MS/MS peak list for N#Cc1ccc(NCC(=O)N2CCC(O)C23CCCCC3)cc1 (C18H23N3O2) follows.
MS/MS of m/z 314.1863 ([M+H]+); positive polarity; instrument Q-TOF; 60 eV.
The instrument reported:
# mass	Abundance	Ion
131.061	1000	C8H7N2+
77.039	259	C6H5+
104.050	215	C7H6N+
79.055	177	C6H7+
102.034	164	C7H4N+
93.070	134	C7H9+
91.055	78	C7H7+
138.128	39	C9H16N+
130.040	30
121.102	21	C9H13+
